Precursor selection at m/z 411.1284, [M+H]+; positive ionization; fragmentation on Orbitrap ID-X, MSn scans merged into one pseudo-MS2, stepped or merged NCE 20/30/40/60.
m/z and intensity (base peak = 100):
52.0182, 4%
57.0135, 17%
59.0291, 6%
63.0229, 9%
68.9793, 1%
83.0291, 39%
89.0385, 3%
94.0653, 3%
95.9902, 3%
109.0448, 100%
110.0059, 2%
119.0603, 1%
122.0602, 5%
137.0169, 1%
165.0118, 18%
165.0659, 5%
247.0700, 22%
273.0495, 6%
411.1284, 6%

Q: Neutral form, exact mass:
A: 410.1213
Q: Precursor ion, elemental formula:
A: C21H20FN4O2S+
Q: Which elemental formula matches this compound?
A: C21H19FN4O2S
Q: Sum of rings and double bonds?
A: 14
Q: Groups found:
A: amide, benzene ring, pyridine, thiophene, pyrazole, aryl fluoride
Q: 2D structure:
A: c12sc(C(=O)NCCc3ccc(=O)[nH]c3)cc1c(C)nn2Cc1ccc(F)cc1
